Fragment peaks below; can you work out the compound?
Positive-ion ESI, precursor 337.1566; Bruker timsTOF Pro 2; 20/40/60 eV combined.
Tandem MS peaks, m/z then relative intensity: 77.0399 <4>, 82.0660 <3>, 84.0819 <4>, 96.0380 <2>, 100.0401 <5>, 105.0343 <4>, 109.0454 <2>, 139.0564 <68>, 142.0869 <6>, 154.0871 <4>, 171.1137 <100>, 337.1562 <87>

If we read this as [M+H]+, the neutral should be 337.1566 - 1.0073 = 336.1493 Da.
Searched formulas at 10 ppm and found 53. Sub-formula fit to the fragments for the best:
C17H21FN2O4 +2.3 ppm, 100%
C15H18F2N6O -5.0 ppm, 100%
C10H18F2N8O3 +6.9 ppm, 100%
C17H21FN2O4 and C15H18F2N6O explain the fragments about equally well. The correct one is C17H21FN2O4 (+2.3 ppm, RDBE 8).
Which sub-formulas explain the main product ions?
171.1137 C8H15N2O2+, loss of C9H7FO2
142.0869 C7H12NO2+, loss of C10H10FNO2
139.0564 C8H8FO+, loss of C9H14N2O3
100.0401 C4H6NO2+, loss of C13H16FNO2
84.0819 C5H10N+, loss of C12H12FNO4
Structure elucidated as COc1ccc(CC(=O)N2CCC(CN3CCOC3=O)C2)cc1F; its formula is C17H21FN2O4.
